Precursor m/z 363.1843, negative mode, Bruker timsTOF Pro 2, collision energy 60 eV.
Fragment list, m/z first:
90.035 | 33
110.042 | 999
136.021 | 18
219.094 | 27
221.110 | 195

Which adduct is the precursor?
[M-H]-
Neutral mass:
364.1911
Annotated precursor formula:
C18H24FN4O3-
Annotated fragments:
221.110 C12H14FN2O-; 110.042 C6H5FN-
Looking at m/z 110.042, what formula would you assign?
C6H5FN-
Which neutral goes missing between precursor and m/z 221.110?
C6H10N2O2
Neutral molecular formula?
C18H25FN4O3
Double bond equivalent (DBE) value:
8
Predicted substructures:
amide; urea; benzene ring; piperidine; aryl fluoride
Predicted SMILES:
CCN(C)C(=O)CNC(=O)N1CCC(C(=O)Nc2ccc(F)cc2)CC1
